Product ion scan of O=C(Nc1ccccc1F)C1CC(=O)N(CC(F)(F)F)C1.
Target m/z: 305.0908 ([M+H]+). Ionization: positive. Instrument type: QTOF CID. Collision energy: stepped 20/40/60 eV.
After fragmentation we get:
- 305.091|21 C13H13F4N2O2+
- 194.062|79 C10H9FNO2+
- 194.043|13 C7H7F3NO2+
- 166.048|39 C6H7F3NO+
- 146.042|7 C6H6F2NO+
- 112.056|27 C6H7FN+
- 112.037|100 C3H5F3N+
- 111.048|11 C6H6FN+
- 110.040|6 C6H5FN+
- 110.021|9 C3H3F3N+
- 92.031|43 C3H4F2N+
- 83.012|9 C4H3O2+
Ion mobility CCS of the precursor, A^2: 165.4
